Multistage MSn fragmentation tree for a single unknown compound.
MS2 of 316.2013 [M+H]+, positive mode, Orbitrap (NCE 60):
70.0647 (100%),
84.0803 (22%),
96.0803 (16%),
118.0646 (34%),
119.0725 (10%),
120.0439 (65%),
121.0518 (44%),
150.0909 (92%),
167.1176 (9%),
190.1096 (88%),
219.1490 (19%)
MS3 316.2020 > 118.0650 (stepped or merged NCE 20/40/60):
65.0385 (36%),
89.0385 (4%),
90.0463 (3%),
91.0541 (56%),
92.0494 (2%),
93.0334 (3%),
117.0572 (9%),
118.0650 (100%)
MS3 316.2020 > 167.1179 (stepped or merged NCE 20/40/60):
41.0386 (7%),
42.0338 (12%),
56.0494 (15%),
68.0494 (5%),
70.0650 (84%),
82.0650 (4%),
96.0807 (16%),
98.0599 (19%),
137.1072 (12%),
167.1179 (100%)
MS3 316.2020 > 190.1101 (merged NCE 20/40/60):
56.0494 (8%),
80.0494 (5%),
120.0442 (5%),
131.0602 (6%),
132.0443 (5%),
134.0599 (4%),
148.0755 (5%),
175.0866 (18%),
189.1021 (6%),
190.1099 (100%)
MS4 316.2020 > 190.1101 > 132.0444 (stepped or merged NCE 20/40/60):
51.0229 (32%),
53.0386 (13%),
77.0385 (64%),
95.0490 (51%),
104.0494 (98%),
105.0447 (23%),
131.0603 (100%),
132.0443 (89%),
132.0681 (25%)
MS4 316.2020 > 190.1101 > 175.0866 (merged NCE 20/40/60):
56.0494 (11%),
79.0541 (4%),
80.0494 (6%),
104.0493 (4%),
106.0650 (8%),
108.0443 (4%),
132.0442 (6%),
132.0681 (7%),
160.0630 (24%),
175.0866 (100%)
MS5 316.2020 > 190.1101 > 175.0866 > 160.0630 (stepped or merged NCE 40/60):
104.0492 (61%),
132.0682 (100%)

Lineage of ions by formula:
C18H26N3O2+ -(C10H18N2O2)-> C8H8N+
C18H26N3O2+ -(C9H11NO)-> C9H15N2O+
C18H26N3O2+ -(C7H12NO)-> C11H14N2O+ -(C3H8N)-> C8H6NO+
C18H26N3O2+ -(C7H12NO)-> C11H14N2O+ -(CH3)-> C10H11N2O+ -(CH3)-> C9H8N2O+
Q: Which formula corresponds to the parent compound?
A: C18H25N3O2
Q: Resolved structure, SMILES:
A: C1CC1N1CCC(N2CCN(c3ccccc3OC)CC2)C1=O
